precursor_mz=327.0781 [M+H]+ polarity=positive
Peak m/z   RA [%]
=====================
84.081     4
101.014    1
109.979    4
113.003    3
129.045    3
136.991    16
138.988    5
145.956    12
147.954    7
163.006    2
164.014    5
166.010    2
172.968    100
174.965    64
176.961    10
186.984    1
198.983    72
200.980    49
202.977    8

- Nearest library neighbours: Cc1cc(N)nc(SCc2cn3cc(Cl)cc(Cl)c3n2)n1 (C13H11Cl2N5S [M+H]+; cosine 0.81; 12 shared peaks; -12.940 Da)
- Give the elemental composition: C14H16Cl2N4O
- Assign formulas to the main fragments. 198.983 C8H5Cl2N2+, 129.045 C8H5N2+, 84.081 C5H10N+
- Give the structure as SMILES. n12cc(Cl)cc(Cl)c1nc(CN1CCCCC1C(N)=O)c2
- Instrument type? Bruker timsTOF Pro 2
- Energy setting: 60 eV
- Collision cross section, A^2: 169.5
